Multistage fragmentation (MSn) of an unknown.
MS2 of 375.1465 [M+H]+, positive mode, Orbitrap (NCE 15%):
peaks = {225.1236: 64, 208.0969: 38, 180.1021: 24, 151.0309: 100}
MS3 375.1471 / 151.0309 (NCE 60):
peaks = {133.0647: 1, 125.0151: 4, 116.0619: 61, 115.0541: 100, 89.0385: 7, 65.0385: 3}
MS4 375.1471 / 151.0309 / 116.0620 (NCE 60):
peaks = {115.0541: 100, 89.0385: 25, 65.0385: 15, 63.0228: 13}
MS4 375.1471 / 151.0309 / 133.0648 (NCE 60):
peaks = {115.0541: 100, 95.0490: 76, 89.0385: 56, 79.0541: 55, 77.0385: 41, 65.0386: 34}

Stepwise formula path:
C20H24ClN2O3+, minus C11H16N2O3 gives C9H8Cl+, minus Cl gives C9H8+
Question: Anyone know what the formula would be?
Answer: C20H23ClN2O3
Question: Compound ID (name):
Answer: N-(5-chloro-2,3-dihydro-1H-inden-1-yl)-2-(1,3-dioxo-octahydro-1H-isoindol-2-yl)propanamide
Question: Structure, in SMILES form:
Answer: CC(C(=O)NC1CCc2cc(Cl)ccc21)N1C(=O)C2CCCCC2C1=O
